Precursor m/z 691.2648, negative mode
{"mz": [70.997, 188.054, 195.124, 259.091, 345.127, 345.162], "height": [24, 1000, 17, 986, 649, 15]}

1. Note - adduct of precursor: [2M-H]-
2. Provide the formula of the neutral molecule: C18H22N2O3S
3. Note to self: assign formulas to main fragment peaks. 259.091 C14H15N2OS-, 188.054 C11H10NS-
4. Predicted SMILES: CCN(CC(C)C(=O)O)C(=O)c1sc(Cc2ccccc2)nc1C
5. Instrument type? Bruker timsTOF Pro 2
6. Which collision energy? 40 eV
7. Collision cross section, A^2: 257.3
